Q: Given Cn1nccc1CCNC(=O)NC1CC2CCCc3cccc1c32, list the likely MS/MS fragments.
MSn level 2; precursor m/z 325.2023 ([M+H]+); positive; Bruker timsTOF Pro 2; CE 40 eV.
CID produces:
-----
157.102[999] C12H13+
109.076[572] C6H9N2+
129.070[339] C10H9+
115.055[70] C9H7+
152.082[68] C7H10N3O+
142.078[60] C11H10+
126.103[52] C6H12N3+
97.076[40] C5H9N2+
-----
Ion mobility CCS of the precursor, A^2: 181.4
